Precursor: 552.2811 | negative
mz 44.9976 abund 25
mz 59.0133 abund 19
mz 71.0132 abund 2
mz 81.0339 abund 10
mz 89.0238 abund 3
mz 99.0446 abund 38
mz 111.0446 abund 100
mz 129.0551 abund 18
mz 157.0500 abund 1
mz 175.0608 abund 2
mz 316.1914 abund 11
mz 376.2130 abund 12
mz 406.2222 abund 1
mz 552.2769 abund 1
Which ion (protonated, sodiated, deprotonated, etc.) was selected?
[M+HCOO]-
neutral_monoisotopic_mass:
507.2832
Formula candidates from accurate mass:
C23H45F4NO2S2 (+0.2 ppm), C20H42Cl2F3N7 (-0.4 ppm), C27H41NO8 (-0.6 ppm), C18H40F3N7O4S (+2.8 ppm), C21H37ClF3N9 (+3.2 ppm); 69 CHNOPSFCl formulas within 5 ppm
What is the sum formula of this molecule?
C27H41NO8
Which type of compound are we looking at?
Fatty Acyls
Structure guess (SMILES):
CC(=O)OC(C)C=CC(=O)NC1CC(C)C(CC=C(C)C=CC2OC(C)(O)CC3(CO3)C2O)OC1C
Occurrence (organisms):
Burkholderia thailandensis
Which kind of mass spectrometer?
Orbitrap ID-X
Collision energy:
15% (normalized)
